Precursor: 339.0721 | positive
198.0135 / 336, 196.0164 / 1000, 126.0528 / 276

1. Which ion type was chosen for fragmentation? [M+H]+
2. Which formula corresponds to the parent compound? C13H14ClF3N2O3
3. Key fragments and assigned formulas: 196.0164 C9H7ClNO2+, 126.0528 C4H7F3N+
4. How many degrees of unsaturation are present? 6
5. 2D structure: c1cc(NC(C)=O)cc(C(=O)N(CCO)CC(F)(F)F)c1Cl
6. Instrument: Bruker timsTOF Pro 2
7. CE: 20 eV
8. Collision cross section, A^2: 167.7
